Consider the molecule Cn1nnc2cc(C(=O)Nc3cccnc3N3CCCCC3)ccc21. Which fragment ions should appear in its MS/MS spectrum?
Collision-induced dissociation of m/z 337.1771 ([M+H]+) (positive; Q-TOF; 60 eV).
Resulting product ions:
172.088 | 38 [C10H10N3+]; 160.052 | 27 [C8H6N3O+]; 148.088 | 21 [C8H10N3+]; 132.045 | 546; 118.066 | 25 [C8H8N+]; 117.022 | 397; 105.035 | 50 [C7H5O+]; 104.050 | 1000 [C7H6N+]; 91.019 | 42; 89.027 | 46 [C6H3N+]; 78.035 | 86 [C5H4N+]; 77.040 | 106 [C6H5+]
CCS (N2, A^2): 185.4
